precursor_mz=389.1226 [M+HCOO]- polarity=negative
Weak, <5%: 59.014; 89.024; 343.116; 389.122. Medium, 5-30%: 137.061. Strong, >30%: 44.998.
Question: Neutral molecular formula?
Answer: C19H20O6
Question: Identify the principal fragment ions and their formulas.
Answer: 343.116 C19H19O6-, 137.061 C8H9O2-, 44.998 CHO2-
Question: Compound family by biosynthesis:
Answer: Terpenoids; Diterpenoids
Question: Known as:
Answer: Teucrin A
Question: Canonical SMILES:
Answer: CC1C(O)C2OC(=O)C3=C2C(CCC3)C12CC(c1ccoc1)OC2=O
Question: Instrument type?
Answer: Orbitrap ID-X, MSn scans merged into one pseudo-MS2
Question: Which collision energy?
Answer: merged NCE 15/20/40/60
